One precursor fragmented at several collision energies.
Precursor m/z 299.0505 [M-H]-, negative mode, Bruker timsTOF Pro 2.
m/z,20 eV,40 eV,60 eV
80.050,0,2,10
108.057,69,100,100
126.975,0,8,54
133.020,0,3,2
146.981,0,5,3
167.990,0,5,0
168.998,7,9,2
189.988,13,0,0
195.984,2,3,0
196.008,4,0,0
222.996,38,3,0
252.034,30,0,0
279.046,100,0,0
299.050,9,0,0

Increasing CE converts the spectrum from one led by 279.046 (C12H9ClFN4O-) to one led by 108.057 (C5H6N3-).
FORMULA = C12H11ClF2N4O
SMILES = c1nnc(C(C)(C)NC(=O)c2cc(F)c(Cl)cc2F)[nH]1
